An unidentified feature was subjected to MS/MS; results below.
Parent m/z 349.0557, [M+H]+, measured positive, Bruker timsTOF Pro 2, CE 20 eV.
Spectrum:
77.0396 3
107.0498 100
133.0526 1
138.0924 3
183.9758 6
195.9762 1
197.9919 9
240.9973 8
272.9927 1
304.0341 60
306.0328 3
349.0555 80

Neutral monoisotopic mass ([M+H]+): 349.0557 - 1.0073 = 348.0484 Da
Allowing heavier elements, C16H17BrN2O2 fits at +3.1 ppm (RDBE 9).
Major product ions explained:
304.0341 C15H15BrNO+, loss of formamide (or NH3 + CO) (CH3NO)
240.9973 C9H10BrN2O+, loss of C7H8O
197.9919 C8H9BrN+, loss of C8H9NO2
183.9758 C7H7BrN+, loss of C9H11NO2
107.0498 C7H7O+, loss of C9H11BrN2O
Explained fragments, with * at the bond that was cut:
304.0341 *C(c1cccc(Br)c1)N(C)Cc1cccc(O)c1
240.9973 *N(C)C(C(N)=O)c1cccc(Br)c1
197.9919 *C(c1cccc(Br)c1)N(*)C
107.0498 *Cc1cccc(O)c1
The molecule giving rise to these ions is CN(Cc1cccc(O)c1)C(C(N)=O)c1cccc(Br)c1 (C16H17BrN2O2).
